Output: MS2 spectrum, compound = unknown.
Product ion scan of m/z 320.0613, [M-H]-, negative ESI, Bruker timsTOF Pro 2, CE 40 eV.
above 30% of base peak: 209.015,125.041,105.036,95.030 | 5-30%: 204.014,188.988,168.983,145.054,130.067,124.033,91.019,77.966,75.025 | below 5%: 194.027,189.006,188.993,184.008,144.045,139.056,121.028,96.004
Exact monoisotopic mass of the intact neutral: 321.0682
Precursor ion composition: C12H15FNO6S-
Assign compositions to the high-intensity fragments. 209.015 C9H7NO3S-; 204.014 C7H7FNO3S-; 125.041 C7H6FO-; 124.033 C7H5FO-; 95.030 C6H4F-
What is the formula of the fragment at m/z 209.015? C9H7NO3S-
Q: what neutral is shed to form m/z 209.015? C3H8FO3
Which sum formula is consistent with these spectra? C12H16FNO6S
Calc. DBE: 5
Functional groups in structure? carboxylic acid, methoxy, sulfonamide, benzene ring, aryl fluoride
Top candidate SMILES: COCC(C)(NS(=O)(=O)c1cccc(OC)c1F)C(=O)O
